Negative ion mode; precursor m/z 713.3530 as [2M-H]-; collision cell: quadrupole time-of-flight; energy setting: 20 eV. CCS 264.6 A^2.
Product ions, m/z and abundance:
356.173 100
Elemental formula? C18H23N5O3
Fragmentation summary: 356.173 C18H22N5O3-
